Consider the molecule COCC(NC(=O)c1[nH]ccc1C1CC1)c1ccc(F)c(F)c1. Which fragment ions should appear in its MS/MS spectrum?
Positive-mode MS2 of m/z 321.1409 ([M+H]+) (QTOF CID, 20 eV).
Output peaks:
79.055 (26) | 106.066 (721) | 134.061 (999) | 151.087 (381)
171.062 (224) | 188.089 (20) | 289.116 (65) | 321.142 (25)
CCS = 171.0
